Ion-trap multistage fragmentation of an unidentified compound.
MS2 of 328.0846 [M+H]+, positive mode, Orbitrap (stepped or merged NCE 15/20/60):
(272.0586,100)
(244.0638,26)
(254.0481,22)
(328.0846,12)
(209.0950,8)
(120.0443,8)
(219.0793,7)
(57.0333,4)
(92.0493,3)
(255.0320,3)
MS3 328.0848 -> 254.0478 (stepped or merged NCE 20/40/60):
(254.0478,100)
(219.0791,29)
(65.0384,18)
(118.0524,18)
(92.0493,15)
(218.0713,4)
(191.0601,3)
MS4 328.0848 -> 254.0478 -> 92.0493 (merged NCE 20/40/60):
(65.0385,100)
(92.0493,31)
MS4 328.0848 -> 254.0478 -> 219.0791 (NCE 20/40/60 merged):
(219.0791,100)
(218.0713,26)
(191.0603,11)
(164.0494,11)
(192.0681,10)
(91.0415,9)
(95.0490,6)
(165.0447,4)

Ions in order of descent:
C17H15ClN3O2+ -(C3H6O2)-> C14H9ClN3+ -(C8H3ClN2)-> C6H6N+
C17H15ClN3O2+ -(C3H6O2)-> C14H9ClN3+ -(Cl)-> C14H9N3+
What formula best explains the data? C17H14ClN3O2
Predicted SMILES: CCC(=O)Nc1ccccc1-c1nc2cc(Cl)ccc2[nH]c1=O
